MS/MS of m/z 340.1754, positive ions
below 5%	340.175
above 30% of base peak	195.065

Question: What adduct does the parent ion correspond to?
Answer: [M+H]+
Question: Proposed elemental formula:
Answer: C17H25NO6
Question: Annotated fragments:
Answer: 195.065 C10H11O4+
Question: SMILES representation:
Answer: O(C)c1c(OC)cc(C(=O)NC(CC(C)C)C(=O)OC)cc1OC
Question: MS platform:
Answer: Orbitrap ID-X
Question: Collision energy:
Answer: 15% (normalized)
